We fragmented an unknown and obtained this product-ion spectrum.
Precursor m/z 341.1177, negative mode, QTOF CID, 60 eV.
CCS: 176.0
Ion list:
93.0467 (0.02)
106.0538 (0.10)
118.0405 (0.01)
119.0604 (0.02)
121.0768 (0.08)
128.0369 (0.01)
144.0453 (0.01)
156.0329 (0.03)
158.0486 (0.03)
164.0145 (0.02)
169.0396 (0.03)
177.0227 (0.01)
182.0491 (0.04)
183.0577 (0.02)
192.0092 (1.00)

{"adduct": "[M-H]-", "formula": "C18H19ClN4O", "smiles": "COc1ccc2ncc(Cl)c(N3CCC(c4ncc[nH]4)CC3)c2c1"}
